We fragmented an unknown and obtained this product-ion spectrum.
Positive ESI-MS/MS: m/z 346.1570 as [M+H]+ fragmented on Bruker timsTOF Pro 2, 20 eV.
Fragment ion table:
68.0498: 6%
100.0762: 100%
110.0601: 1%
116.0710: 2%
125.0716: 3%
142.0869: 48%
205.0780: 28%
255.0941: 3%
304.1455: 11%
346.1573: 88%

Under [M+H]+, neutral M equals 346.1570 - 1.0073 = 345.1497 Da.
Mass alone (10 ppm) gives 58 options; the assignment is C18H20FN3O3, error +2.5 ppm, RDBE 10.
Interpreting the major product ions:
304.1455 C16H19FN3O2+, loss of ketene (C2H2O)
255.0941 C15H12FN2O+, loss of C3H9NO2
205.0780 C11H10FN2O+, loss of C7H11NO2
142.0869 C7H12NO2+, loss of C11H9FN2O
100.0762 C5H10NO+, loss of C13H11FN2O2
68.0498 C4H6N+, loss of C14H15FN2O3
Bond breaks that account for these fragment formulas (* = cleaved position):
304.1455 *N1CC(OC)CC1c1nnc(C2CC2c2ccc(F)cc2)o1
205.0780 *c1nnc(C2CC2c2ccc(F)cc2)o1
142.0869 *C1CC(OC)CN1C(C)=O
100.0762 *C1CC(OC)CN1*
These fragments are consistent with 1-[(2R,4S)-2-{5-[2-(4-fluorophenyl)cyclopropyl]-1,3,4-oxadiazol-2-yl}-4-methoxypyrrolidin-1-yl]ethan-1-one, C18H20FN3O3 (C1(c2nnc(C3CC3c3ccc(F)cc3)o2)CC(OC)CN1C(C)=O).
